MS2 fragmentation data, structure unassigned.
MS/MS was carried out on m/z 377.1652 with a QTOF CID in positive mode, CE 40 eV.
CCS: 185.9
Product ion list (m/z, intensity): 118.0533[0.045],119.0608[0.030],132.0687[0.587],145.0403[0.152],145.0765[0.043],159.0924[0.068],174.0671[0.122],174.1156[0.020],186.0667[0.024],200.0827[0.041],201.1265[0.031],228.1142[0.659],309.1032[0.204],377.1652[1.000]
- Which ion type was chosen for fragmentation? [M+H]+
- Give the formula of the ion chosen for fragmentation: C18H25N4O3S+
- For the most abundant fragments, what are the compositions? 309.1032 C13H17N4O3S+, 228.1142 C13H14N3O+, 200.0827 C11H10N3O+, 174.0671 C9H8N3O+, 145.0403 C8H5N2O+, 119.0608 C7H7N2+, 118.0533 C7H6N2+
- Anyone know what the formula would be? C18H24N4O3S
- Structure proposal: O=C(c1cccc2nccn12)N1CCCC(S(=O)(=O)NC2CCCC2)C1
